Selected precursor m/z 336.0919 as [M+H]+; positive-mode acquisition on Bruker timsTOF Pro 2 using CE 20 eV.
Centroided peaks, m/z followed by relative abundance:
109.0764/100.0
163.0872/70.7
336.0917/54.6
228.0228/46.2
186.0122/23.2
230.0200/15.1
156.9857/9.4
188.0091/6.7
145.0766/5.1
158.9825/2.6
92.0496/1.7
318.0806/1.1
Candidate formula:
C16H15ClFN3O2
Anyone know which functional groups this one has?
amide, benzene ring, pyridine, aryl fluoride, aryl chloride
Tentative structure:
Cc1ccc(NC(=O)CCNC(=O)c2ccc(Cl)cc2F)nc1
